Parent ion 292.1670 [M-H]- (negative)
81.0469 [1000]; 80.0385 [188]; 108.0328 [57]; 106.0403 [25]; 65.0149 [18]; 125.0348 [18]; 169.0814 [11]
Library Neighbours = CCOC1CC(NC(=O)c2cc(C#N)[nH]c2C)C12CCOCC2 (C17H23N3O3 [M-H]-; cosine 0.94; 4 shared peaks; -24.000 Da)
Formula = C15H23N3O3
Fragments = 108.0328 C5H4N2O-; 81.0469 C4H5N2-; 80.0385 C4H4N2-
Smiles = N1(C(=O)c2c[nH]c(C)n2)CCOCC1C1CCCC1OC
Instrument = Bruker timsTOF Pro 2
Collision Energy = 60 eV
Ccs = 171.7
